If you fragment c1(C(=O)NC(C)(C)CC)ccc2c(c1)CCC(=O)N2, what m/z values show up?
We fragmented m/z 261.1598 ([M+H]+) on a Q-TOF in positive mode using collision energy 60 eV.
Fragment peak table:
77.039	228
78.034	54
91.055	653
92.050	75
103.055	48
104.050	370
106.066	225
117.058	706
118.066	999
132.045	88
146.060	181
174.056	323
